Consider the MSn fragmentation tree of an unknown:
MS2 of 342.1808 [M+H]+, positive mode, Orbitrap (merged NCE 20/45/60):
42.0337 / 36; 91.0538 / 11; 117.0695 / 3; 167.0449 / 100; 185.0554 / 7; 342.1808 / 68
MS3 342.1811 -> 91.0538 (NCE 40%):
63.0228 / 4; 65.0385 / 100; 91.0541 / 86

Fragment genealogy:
C19H24N3O3+ -(C12H17N3O3)-> C7H7+
Assigned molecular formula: C19H23N3O3
Give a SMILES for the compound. COc1ncnc(OC)c1C(=O)N1CCC(Cc2ccccc2)CC1
